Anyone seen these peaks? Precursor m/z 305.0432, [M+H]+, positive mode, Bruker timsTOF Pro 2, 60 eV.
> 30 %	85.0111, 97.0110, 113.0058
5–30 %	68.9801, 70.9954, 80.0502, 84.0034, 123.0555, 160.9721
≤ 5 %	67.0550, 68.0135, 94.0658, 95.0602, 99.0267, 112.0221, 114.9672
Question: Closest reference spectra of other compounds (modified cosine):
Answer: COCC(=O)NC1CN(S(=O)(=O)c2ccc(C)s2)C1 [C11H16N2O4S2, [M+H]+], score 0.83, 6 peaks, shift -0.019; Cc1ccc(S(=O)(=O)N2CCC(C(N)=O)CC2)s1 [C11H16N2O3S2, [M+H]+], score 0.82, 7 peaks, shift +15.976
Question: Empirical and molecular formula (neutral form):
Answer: C11H13FN2O3S2
Question: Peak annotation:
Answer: 160.9721 C5H5O2S2+; 123.0555 C6H7N2O+; 97.0110 C5H5S+; 85.0111 C4H5S+; 84.0034 C4H4S+
Question: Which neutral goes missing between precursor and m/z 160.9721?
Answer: C6H9FN2O
Question: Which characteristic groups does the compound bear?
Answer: sulfonamide; thiophene
Question: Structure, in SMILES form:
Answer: Cc1ccsc1S(=O)(=O)Nc1cc(C(C)(C)F)on1
